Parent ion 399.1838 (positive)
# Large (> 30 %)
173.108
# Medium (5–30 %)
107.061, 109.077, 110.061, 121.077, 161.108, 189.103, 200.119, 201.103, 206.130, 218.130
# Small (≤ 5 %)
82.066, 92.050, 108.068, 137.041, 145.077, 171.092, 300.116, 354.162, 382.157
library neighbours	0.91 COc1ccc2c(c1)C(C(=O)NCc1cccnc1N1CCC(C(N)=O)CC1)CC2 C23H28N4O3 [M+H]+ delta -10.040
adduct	[M+H]+
candidate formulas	C16H27ClN8S (-0.7 ppm), C14H28F5N2O3P (+1.9 ppm), C17H31FO7S (-2.3 ppm), C21H23FN4O3 (+2.8 ppm); 102 CHNOPSFCl formulas within 10 ppm
formula	C21H23FN4O3
precursor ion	C21H24FN4O3+
smiles	NC(=O)C1CCN(c2ncccc2CNC(=O)C2Cc3cc(F)ccc3O2)CC1
name	1-(3-{[(5-fluoro-2,3-dihydro-1-benzofuran-2-yl)formamido]methyl}pyridin-2-yl)piperidine-4-carboxamide
instrument	Bruker timsTOF Pro 2
collision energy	40 eV
